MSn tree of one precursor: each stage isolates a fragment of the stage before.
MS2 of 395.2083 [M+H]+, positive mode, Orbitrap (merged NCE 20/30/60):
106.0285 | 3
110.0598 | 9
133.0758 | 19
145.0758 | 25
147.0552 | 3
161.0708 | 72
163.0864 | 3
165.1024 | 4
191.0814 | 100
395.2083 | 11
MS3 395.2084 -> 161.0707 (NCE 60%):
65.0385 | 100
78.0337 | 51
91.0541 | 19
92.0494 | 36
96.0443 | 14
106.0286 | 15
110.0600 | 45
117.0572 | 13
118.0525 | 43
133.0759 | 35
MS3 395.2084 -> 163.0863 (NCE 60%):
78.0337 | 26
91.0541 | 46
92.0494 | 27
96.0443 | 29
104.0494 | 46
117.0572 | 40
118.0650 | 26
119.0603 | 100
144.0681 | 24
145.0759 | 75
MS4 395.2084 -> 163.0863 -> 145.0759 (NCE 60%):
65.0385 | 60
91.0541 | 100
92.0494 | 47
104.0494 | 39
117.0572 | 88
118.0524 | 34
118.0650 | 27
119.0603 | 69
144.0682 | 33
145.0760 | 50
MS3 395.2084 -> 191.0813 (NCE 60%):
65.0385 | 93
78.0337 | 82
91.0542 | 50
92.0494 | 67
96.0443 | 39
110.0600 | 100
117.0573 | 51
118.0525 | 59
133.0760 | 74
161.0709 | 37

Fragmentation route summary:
C22H27N4O3+ -(C13H18N2O2)-> C9H9N2O+
C22H27N4O3+ -(C13H16N2O2)-> C9H11N2O+ -(H2O)-> C9H9N2+
C22H27N4O3+ -(C12H16N2O)-> C10H11N2O2+
FORMULA	C22H26N4O3
SMILES	Cc1ccc(N2CCCC(NC(=O)c3cccnc3N3CCOCC3)C2=O)cc1
